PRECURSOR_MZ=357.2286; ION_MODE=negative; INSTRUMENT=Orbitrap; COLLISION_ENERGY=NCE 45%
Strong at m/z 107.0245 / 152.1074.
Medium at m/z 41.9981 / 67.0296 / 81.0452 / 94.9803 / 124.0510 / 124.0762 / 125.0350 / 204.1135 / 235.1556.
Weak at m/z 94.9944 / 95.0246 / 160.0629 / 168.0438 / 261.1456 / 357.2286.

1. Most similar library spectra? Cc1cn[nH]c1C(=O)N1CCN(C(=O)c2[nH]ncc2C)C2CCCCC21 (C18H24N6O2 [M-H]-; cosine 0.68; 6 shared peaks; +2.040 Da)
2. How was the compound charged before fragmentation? [M-H]-
3. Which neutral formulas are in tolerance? C15H31ClN8 (-0.4 ppm), C15H30F4N4O (+0.8 ppm), C20H30N4O2 (-2.8 ppm), C12H32ClFN8O (-3.6 ppm); 14 CHNOPSFCl formulas within 5 ppm
4. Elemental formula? C20H30N4O2
5. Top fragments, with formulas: 152.1074 C9H14NO-; 124.0510 C5H6N3O-; 107.0245 C5H3N2O-; 81.0452 C4H5N2-; 67.0296 C3H3N2-
6. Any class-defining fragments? 41.9981 = cyanate
7. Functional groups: amide; pyrazole
8. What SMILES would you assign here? CN(C(=O)C1CC2(CCC2)C1)C1CCCN(C(=O)Cc2ccn[nH]2)CC1
